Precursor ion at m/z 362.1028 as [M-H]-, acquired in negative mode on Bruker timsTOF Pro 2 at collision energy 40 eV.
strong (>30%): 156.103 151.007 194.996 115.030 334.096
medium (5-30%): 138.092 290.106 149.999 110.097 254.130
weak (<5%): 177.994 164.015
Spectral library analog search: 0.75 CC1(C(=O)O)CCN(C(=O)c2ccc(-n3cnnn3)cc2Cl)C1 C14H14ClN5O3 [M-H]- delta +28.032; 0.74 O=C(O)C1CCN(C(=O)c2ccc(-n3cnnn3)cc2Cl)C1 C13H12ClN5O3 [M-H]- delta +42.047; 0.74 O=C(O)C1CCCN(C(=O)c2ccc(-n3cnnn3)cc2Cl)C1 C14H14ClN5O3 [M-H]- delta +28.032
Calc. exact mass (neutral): 363.1098
Candidate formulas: C16H18ClN5O3 (+0.7 ppm), C14H23ClN3O4P (-3.8 ppm), C11H18ClF4N5O2 (+4.3 ppm); 101 CHNOPSFCl formulas within 10 ppm
Deduce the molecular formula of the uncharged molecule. C16H18ClN5O3
Precursor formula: C16H17ClN5O3-
Give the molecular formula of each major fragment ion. 156.103 C8H14NO2-; 138.092 C8H12NO-; 110.097 C7H12N-
Proposed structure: O=C(O)CCC1CCCCN1C(=O)c1ccc(-n2cnnn2)cc1Cl
